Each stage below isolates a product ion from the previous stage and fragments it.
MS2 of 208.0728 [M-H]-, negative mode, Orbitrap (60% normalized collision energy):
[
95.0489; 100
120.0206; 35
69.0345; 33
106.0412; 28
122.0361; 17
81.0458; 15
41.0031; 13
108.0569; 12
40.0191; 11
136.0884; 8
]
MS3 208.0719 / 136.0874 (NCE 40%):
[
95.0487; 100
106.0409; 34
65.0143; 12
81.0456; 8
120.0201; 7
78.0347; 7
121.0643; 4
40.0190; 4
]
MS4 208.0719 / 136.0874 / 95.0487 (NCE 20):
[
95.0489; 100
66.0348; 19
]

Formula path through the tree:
C9H10N3O3-, minus C2O3 gives C7H10N3-, minus C3H5 gives C4H5N3-
Formula: C9H11N3O3
Smiles: Cc1cc2n(n1)CCC(=O)N2CC(=O)O
